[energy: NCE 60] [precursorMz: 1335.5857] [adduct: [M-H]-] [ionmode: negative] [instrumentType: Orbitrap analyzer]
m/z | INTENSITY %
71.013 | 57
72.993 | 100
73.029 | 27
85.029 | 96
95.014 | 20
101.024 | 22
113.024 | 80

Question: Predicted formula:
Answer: C62H96O31
Question: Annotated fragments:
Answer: 113.024 C5H5O3-, 85.029 C4H5O2-, 72.993 C2HO3-
Question: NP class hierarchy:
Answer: Terpenoids; Triterpenoids; Oleanane triterpenoids
Question: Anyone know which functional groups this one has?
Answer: carboxylic acid, ester, alcohol, glycoside
Question: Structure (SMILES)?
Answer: CC(=O)OC1C(C)OC(OC(=O)C23CCC(C)(C)CC2C2=CCC4C5(C)CC(O)C(OC6OC(C(=O)O)C(O)C(O)C6O)C(C)(C(=O)O)C5CCC4(C)C2(C)CC3)C(OC2OC(C)C(O)C(OC3OC(CO)C(O)C(O)C3O)C2O)C1OC1OC(CO)C(O)C(O)C1O
Question: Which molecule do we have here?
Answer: Herniariasaponin 3
